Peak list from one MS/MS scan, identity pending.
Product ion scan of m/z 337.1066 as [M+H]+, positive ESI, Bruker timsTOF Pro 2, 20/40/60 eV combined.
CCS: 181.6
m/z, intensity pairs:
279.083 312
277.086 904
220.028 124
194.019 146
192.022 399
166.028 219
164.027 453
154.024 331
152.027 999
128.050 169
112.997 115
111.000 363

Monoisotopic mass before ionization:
336.0989
State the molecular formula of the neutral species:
C15H17ClN4O3
Functional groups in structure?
ester; amide; methoxy; benzene ring; aryl chloride
Name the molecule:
methyl 2-{[1-(3-chlorophenyl)-5-methyl-1H-1,2,3-triazol-4-yl]formamido}-2-methylpropanoate
Write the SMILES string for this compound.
COC(=O)C(C)(C)NC(=O)c1nnn(-c2cccc(Cl)c2)c1C
